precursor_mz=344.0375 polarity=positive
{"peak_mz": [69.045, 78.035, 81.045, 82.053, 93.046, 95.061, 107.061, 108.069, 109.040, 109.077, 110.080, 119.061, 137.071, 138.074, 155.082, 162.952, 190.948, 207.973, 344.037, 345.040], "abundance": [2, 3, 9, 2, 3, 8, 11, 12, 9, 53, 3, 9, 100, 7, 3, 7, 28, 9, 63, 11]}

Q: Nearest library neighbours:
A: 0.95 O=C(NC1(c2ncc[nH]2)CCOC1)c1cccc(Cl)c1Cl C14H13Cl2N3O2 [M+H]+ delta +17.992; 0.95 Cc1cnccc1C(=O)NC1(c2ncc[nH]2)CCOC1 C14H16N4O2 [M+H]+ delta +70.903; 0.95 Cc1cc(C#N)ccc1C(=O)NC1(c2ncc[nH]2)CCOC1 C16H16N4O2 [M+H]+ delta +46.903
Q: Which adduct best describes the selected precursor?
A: [M+H]+
Q: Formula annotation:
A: C14H12Cl2FN3O2
Q: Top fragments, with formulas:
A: 190.948 C7H2Cl2FO+, 137.071 C7H9N2O+, 109.077 C6H9N2+
Q: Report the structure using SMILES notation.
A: O=C(NC1(c2ncc[nH]2)CCOC1)c1cc(F)c(Cl)cc1Cl
Q: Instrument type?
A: Bruker timsTOF Pro 2
Q: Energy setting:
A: 20/40/60 eV combined
Q: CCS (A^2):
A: 174.0
